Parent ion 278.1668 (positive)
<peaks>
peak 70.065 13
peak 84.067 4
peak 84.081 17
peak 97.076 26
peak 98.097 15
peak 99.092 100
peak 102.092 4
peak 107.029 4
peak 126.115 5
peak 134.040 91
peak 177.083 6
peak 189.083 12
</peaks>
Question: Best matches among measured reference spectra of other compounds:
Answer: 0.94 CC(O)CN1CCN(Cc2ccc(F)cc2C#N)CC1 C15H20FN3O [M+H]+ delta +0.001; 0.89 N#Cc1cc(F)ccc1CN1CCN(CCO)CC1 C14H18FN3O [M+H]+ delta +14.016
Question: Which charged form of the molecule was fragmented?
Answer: [M+H]+
Question: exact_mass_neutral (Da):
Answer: 277.1590
Question: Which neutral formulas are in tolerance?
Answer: C15H20FN3O (+1.7 ppm), C12H21F2N3O2 (-2.4 ppm), C13H25FNO2P (-4.2 ppm), C15H23N3S (-6.3 ppm), C10H23N5O2S (+8.2 ppm); 10 CHNOPSFCl formulas within 10 ppm
Question: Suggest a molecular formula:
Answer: C15H20FN3O
Question: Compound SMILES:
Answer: CC(O)CN1CCN(Cc2cc(C#N)ccc2F)CC1
Question: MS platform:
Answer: Bruker timsTOF Pro 2
Question: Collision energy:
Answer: 40 eV
Question: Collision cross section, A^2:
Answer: 171.3
